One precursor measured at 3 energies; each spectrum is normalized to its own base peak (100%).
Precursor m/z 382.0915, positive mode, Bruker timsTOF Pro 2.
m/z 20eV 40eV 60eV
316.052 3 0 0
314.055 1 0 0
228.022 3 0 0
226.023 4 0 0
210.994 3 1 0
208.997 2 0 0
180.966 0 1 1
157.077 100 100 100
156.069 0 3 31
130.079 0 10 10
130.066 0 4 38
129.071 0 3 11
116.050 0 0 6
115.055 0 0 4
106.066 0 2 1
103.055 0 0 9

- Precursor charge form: [M+H]+
- What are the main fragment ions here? 157.077 C10H9N2+; 156.069 C10H8N2+; 130.079 C10H10+; 129.071 C10H9+
- Which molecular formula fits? C20H20BrN3
- Deduced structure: Brc1cccc(C2(CNC(c3ccccc3)c3ncc[nH]3)CC2)c1
